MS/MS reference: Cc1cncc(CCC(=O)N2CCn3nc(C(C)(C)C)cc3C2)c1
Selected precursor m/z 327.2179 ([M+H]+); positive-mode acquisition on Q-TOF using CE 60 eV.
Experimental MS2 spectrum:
```
77.039(21);
79.054(13);
81.044(8);
92.050(16);
95.061(11);
106.066(48);
108.081(16);
120.081(100);
122.084(45);
137.108(70);
148.076(42)
```
CCS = 177.2
